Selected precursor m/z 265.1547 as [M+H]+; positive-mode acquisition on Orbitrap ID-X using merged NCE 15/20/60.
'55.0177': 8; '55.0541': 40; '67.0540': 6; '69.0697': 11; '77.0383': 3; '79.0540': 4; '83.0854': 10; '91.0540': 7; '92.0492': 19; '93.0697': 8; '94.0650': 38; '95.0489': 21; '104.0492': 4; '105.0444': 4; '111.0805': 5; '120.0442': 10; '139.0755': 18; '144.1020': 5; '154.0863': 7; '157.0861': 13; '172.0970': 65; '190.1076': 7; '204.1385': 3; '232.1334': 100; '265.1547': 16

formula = C14H20N2O3
name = Vorinostat
smiles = O=C(CCCCCCC(=O)Nc1ccccc1)NO
reported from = Humicola fuscoatra
